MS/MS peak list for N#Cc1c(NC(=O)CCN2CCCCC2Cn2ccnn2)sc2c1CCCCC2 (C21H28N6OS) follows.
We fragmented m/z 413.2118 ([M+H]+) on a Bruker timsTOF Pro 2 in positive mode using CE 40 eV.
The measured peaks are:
+++ >30%: 110.0968 [C7H12N+], 344.1801 [C19H26N3OS+]. ++ 5-30%: 179.1299 [C9H15N4+], 290.1330 [C15H20N3OS+], 151.1236 [C9H15N2+], 96.0813 [C6H10N+], 122.0970 [C8H12N+], 139.1234 [C8H15N2+], 330.1640 [C18H24N3OS+], 123.1028 [C8H13N+].
